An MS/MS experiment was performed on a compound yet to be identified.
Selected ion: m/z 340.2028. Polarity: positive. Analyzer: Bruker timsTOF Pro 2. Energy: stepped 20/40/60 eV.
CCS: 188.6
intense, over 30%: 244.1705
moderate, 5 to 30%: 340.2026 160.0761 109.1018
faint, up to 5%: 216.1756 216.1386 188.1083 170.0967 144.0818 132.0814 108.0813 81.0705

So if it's [M+H]+, the molecule itself is 340.2028 - 1.0073 = 339.1955 Da.
Accurate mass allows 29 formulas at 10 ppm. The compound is C20H25N3O2 (+2.5 ppm, 10 rings plus double bonds).
Which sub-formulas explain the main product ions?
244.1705 C16H22NO+, loss of C4H4N2O
188.1083 C12H14NO+, loss of C8H12N2O
109.1018 C8H13+, loss of C12H13N3O2
108.0813 C7H10N+, loss of C13H16N2O2
81.0705 C6H9+, loss of C14H17N3O2
Structural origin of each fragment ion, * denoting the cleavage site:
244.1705 *Cc1cccc(NC(=O)C2(CC(C)C)CCC2)c1
109.1018 *C1(CC(C)C)CCC1
108.0813 *Cc1cccc(N*)c1
Answer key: 1-(2-methylpropyl)-N-{3-[(2-oxo-1,2-dihydropyrimidin-1-yl)methyl]phenyl}cyclobutane-1-carboxamide (C20H25N3O2); SMILES CC(C)CC1(C(=O)Nc2cccc(Cn3cccnc3=O)c2)CCC1
